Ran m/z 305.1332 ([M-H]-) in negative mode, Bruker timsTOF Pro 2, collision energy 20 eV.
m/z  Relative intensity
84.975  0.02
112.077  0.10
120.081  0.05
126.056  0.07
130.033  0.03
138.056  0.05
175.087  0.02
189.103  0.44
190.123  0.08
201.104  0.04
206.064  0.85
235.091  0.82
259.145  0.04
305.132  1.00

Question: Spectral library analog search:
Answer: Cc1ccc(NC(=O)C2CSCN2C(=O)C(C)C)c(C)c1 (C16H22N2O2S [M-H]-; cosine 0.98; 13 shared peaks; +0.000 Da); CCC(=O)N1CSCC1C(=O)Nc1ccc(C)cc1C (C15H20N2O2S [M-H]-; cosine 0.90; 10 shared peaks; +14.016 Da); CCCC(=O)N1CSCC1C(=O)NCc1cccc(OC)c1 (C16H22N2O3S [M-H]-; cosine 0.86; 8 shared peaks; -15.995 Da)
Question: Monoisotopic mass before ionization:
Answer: 306.1402
Question: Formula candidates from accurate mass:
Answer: C16H22N2O2S (+0.9 ppm), C13H20F6O (-4.4 ppm), C21H19FO (-5.0 ppm), C9H22F3N4O2P (-9.1 ppm); 33 CHNOPSFCl formulas within 10 ppm
Question: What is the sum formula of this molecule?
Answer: C16H22N2O2S
Question: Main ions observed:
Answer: 235.091 C12H15N2OS-, 206.064 C11H12NOS-, 201.104 C12H13N2O-, 189.103 C11H13N2O-, 138.056 C7H8NO2-, 126.056 C6H8NO2-, 120.081 C8H10N-, 112.077 C6H10NO-
Question: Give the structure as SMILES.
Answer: Cc1cccc(NC(=O)C2CSCN2C(=O)C(C)C)c1C
